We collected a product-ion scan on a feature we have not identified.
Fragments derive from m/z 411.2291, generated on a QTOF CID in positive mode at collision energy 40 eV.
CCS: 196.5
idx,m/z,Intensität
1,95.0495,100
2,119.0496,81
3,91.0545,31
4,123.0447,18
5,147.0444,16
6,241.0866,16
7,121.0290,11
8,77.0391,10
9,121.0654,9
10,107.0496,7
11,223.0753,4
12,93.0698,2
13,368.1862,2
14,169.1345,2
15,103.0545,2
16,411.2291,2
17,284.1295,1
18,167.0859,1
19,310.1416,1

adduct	[M+H]+
formula	C24H30N2O4
groups	amide, tertiary amine, benzene ring, piperazine
smiles	O=C(c1ccccc1OCCOc1ccccc1)N1CCN(CC2CCCO2)CC1
